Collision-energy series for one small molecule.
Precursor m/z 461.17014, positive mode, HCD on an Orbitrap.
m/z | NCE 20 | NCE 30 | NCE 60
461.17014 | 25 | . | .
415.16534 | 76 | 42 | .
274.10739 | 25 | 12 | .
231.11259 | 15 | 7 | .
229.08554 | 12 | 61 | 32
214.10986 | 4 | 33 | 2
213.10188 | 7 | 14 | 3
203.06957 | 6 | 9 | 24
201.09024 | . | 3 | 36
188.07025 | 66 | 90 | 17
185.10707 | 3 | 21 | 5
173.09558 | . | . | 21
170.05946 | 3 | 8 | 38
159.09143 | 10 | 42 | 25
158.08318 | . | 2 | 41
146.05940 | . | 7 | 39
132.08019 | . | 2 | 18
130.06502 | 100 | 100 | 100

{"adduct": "[M+H]+", "fragments": "415.16534 C25H23N2O4+, 274.10739 C15H16NO4+, 231.11259 C13H15N2O2+, 229.08554 C14H13O3+, 214.10986 C13H14N2O+, 213.10188 C13H13N2O+, 203.06957 C12H11O3+, 201.09024 C13H13O2+", "formula": "C26H24N2O6", "class": "Carboxylic acids and derivatives", "smiles": "CC(Oc1ccc2c3c(c(=O)oc2c1)CCC3)C(=O)NC(Cc1c[nH]c2ccccc12)C(=O)O", "name": "EiM07-17155"}
